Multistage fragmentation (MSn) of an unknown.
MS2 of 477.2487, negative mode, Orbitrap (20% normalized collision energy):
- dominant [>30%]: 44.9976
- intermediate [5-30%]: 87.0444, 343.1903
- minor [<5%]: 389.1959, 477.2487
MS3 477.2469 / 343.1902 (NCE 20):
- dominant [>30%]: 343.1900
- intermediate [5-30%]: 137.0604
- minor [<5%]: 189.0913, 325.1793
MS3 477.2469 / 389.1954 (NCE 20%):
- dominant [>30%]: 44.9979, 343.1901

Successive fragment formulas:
C26H37O8-, minus C5H10O4 gives C21H27O4-
C26H37O8-, minus C4H8O2 gives C22H29O6-
{"adduct": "[M+HCOO]-", "formula": "C25H36O6", "smiles": "CCCC(=O)OC1(C(=O)CO)CCC2C3CCC4=CC(=O)CCC4(C)C3C(O)CC21C", "name": "hydrocortisone butyrate"}
